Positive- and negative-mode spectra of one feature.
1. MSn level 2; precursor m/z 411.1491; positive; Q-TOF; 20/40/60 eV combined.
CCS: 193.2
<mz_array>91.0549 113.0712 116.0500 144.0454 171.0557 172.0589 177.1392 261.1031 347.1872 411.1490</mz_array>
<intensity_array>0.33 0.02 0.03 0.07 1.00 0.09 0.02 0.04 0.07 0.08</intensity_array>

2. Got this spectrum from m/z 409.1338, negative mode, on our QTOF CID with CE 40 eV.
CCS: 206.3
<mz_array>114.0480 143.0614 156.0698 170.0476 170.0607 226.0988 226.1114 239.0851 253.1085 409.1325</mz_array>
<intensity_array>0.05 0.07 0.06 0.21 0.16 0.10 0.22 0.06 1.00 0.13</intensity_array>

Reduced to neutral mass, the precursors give 410.1418 from 411.1491 as [M+H]+; 410.1411 from 409.1338 as [M-H]-.
Composition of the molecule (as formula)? C21H22N4O3S
Annotate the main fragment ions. from the [M+H]+ precursor, 171.0557 C10H7N2O+, 91.0549 C7H7+
Which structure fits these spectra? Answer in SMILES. O=C(c1c[nH]nc1-c1ccccc1)N1CCN(S(=O)(=O)Cc2ccccc2)CC1
